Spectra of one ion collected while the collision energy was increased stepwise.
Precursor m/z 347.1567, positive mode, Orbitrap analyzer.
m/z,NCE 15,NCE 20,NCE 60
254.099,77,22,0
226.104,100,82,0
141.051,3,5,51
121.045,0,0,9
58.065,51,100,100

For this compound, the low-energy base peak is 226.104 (C12H14F2NO+) and the high-energy base peak is 58.065 (C3H8N+).
So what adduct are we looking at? [M+H]+. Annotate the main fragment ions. 254.099 C13H14F2NO2+; 226.104 C12H14F2NO+; 141.051 C8H7F2+; 58.065 C3H8N+. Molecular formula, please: C19H20F2N2O2. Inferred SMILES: c1cccc(NC(=O)C(C)(C)NC(=O)C(C)c2c(F)cccc2F)c1. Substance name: 2-(2,6-difluorophenyl)-N-[1-methyl-1-(phenylcarbamoyl)ethyl]propanamide.
